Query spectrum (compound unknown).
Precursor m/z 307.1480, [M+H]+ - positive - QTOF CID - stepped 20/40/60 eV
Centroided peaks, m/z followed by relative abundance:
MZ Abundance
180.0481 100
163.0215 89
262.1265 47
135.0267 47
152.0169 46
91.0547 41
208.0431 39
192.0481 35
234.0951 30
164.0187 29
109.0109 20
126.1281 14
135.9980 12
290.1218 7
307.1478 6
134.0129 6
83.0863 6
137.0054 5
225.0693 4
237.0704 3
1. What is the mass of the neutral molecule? 306.1402
2. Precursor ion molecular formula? C16H23N2O2S+
3. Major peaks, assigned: 262.1265 C15H20NOS+; 180.0481 C9H10NOS+; 163.0215 C9H7OS+
4. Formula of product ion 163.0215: C9H7OS+
5. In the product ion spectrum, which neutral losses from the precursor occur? CH3NO (formamide (or NH3 + CO)) to 262.1265
6. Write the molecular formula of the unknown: C16H22N2O2S
7. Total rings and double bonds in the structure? 7
8. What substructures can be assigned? amide, thioether, benzene ring
9. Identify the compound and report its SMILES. CC(Sc1ccccc1C(=O)NCCC1(C)CC1)C(N)=O
